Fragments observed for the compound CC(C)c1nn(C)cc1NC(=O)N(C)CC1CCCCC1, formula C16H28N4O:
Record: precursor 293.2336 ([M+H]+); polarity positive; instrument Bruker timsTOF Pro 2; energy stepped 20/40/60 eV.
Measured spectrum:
BIG PEAKS, > 30 %: 166.0987 [C8H12N3O+]; 293.2343 [C16H29N4O+]; 124.0514 [C5H6N3O+]. MID-SIZE PEAKS, 5–30 %: 128.1442 [C8H18N+]. SMALL PEAKS, ≤ 5 %: 96.0568 [C4H6N3+]; 81.0458 [C4H5N2+].
Ion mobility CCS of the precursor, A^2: 180.7
